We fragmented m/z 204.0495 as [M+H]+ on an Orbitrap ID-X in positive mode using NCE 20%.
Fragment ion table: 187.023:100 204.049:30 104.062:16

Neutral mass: 203.0416. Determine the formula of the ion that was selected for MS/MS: C8H11FNO2S+. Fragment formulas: 187.023 C8H8FO2S+, 104.062 C8H8+. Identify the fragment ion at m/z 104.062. C8H8+. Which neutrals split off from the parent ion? H3N (ammonia) to 187.023. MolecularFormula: C8H10FNO2S. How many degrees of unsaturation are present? 4. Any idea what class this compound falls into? Phenethylamines. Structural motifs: primary amine; benzene ring. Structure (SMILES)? NCCc1ccc(S(=O)(=O)F)cc1.
